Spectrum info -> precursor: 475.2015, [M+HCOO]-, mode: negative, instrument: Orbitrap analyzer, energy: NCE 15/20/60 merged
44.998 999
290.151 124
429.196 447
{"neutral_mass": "430.2039", "candidate_formulas": "C19H28F2N4O5 (+1.2 ppm), C22H30N4O3S (-1.3 ppm), C22H27FN4O4 (+3.9 ppm), C12H31N8O7P (-4.7 ppm); 66 CHNOPSFCl formulas within 5 ppm", "formula": "C22H30N4O3S", "fragments": "429.196 C22H29N4O3S-; 290.151 C15H20N3O3-", "groups": "amide, tertiary amine, benzene ring, morpholine, thiazole", "smiles": "c1(C)nc(C)c(CCNC(=O)C(=O)NC(CN2CCOCC2)c2ccc(C)cc2)s1"}
